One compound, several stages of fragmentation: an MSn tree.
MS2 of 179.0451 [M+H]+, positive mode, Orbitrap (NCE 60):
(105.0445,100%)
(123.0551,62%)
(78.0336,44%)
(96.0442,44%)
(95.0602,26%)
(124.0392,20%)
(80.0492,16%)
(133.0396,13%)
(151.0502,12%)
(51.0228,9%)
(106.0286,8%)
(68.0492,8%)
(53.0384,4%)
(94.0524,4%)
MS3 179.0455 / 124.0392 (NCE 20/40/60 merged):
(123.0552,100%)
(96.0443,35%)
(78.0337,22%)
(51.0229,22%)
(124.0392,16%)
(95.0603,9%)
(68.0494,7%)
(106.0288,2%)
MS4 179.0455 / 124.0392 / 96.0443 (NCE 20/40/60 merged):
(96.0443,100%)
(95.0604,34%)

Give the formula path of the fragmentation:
C8H7N2O3+, minus C2HNO gives C6H6NO2+, minus CO gives C5H6NO+
{"formula": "C8H6N2O3", "smiles": "C1(=O)Cc2c(C(=O)O)ccnc2N1"}
